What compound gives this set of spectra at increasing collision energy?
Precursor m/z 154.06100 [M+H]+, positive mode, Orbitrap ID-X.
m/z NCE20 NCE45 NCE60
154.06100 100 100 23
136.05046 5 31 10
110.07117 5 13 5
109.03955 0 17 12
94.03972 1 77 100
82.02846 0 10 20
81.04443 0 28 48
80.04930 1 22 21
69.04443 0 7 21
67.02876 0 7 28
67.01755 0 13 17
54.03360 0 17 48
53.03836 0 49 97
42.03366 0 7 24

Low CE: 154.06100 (C6H8N3O2+) most intense. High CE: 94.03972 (C4H4N3+) most intense.
{"fragments": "136.05046 C6H6N3O+, 110.07117 C5H8N3+, 109.03955 C5H5N2O+, 94.03972 C4H4N3+, 81.04443 C4H5N2+, 69.04443 C3H5N2+, 67.02876 C3H3N2+, 42.03366 C2H4N+", "formula": "C6H7N3O2", "smiles": "c12c(C(=O)O)cnn1CCN2"}
